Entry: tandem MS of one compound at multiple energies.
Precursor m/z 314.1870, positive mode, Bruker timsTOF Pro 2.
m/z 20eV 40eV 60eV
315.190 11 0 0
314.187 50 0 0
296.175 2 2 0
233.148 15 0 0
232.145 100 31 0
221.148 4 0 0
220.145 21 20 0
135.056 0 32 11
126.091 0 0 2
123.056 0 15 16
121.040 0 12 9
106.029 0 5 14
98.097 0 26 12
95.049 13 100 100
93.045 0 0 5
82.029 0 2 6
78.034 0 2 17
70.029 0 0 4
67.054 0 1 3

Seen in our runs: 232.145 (C13H18N3O+) tops the low-energy scan, 95.049 (C6H7O+) tops the high-energy scan.
The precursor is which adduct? [M+H]+
Predicted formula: C18H23N3O2
Structure, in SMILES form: Cc1occc1CNc1ccc(C(=O)N2CCCC(C)C2)cn1
